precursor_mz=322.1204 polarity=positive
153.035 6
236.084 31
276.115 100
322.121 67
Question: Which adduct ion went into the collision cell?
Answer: [M+H]+
Question: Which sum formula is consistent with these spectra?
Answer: C15H16FN3O4
Question: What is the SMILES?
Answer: COc1cc(C(=O)Nc2cnn(C(C)(C)C(=O)O)c2)ccc1F
Question: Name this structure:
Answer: 2-[4-(4-fluoro-3-methoxybenzamido)-1H-pyrazol-1-yl]-2-methylpropanoic acid
Question: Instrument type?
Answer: Bruker timsTOF Pro 2
Question: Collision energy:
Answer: 20 eV
Question: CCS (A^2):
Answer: 180.6
